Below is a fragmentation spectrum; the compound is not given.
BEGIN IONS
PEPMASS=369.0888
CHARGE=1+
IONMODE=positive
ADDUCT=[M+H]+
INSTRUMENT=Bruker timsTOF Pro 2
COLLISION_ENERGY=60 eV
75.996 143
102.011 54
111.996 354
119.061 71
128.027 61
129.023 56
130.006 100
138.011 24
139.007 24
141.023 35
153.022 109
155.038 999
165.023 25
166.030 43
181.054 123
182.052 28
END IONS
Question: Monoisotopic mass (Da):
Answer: 368.0807
Question: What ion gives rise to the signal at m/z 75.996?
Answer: C2H3ClN+
Question: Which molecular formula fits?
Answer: C16H18Cl2N4O2
Question: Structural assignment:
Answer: C(=O)(CCc1c(C)noc1Cl)N1CCN(c2ccc(Cl)cn2)CC1
